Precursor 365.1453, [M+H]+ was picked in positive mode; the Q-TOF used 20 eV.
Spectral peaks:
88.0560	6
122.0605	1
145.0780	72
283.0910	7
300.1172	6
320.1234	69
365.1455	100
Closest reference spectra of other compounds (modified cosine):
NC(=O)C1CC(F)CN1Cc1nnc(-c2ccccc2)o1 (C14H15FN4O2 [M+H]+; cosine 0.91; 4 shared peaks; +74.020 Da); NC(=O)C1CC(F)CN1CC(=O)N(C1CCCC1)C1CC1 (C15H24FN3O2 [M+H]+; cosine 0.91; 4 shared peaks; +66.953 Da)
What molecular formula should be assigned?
C17H21FN4O2S
Assign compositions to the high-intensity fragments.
320.1234 C16H19FN3OS+, 145.0780 C6H10FN2O+, 88.0560 C4H7FN+
What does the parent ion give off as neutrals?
CH3NO (formamide (or NH3 + CO)) to 320.1234
Enter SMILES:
N#Cc1c(NC(=O)CCN2CC(F)CC2C(N)=O)sc2c1CCCC2
